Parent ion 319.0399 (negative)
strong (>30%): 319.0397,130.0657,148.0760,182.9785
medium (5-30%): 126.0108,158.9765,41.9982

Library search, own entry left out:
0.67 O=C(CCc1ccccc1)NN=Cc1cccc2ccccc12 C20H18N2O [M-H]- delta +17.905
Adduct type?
[M-H]-
Give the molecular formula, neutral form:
C16H14Cl2N2O
Top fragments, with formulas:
148.0760 C9H10NO-, 130.0657 C9H8N-, 41.9982 CNO-
Please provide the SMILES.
c1ccccc1CCC(=O)NN=Cc1cccc(Cl)c1Cl
Instrument:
Orbitrap ID-X
Collision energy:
NCE 30%
